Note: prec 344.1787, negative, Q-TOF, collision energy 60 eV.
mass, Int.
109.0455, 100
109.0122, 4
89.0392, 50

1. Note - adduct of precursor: [M-H]-
2. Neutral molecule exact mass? 345.1853
3. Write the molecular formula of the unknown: C19H24FN3O2
4. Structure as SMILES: O=C(Cc1cccc(F)c1)NCCNC(=O)N1CC2CC=CCC2C1
